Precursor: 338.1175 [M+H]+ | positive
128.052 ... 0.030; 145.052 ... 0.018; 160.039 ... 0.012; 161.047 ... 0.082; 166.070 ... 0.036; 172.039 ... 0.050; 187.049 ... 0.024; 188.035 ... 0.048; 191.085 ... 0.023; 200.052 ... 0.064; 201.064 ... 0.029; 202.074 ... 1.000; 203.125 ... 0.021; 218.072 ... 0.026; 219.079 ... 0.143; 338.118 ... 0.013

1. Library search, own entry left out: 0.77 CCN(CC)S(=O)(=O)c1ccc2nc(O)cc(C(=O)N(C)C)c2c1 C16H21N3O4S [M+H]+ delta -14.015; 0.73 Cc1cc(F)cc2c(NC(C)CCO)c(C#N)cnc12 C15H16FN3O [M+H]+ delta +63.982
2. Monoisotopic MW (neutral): 337.1096
3. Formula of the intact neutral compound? C15H19N3O4S
4. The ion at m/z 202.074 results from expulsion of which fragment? C4H10NO2S
5. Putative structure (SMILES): CCN(CC)S(=O)(=O)c1ccc2nc(O)cc(C(=O)NC)c2c1
6. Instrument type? Bruker timsTOF Pro 2
7. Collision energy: 40 eV
8. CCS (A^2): 201.5
